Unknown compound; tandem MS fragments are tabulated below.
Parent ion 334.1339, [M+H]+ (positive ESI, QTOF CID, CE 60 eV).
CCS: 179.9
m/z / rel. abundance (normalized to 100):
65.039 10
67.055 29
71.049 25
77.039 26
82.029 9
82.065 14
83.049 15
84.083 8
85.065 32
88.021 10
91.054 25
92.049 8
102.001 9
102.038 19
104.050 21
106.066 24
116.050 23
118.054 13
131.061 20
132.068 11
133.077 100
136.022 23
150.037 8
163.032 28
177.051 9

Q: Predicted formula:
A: C15H19N5O2S
Q: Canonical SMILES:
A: C(=O)(CSc1nnnn1-c1ccccc1C)NCC1CCCO1
